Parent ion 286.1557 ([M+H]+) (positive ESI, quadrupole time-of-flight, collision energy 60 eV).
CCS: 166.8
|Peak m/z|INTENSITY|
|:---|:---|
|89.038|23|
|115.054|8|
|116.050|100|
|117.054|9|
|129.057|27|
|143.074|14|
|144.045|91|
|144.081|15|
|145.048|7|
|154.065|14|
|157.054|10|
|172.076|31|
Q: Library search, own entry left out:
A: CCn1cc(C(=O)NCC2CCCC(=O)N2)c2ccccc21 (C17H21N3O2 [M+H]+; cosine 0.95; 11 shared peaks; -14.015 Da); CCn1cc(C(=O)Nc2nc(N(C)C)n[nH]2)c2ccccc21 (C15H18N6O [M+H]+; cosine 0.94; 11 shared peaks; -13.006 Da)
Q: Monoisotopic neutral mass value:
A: 285.1477
Q: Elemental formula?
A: C16H19N3O2
Q: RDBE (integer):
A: 9
Q: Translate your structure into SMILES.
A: c1(C(=O)N2CC(=O)NC(C)C2)cc2ccccc2n1CC
Q: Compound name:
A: 4-(1-ethyl-1H-indole-2-carbonyl)-6-methylpiperazin-2-one
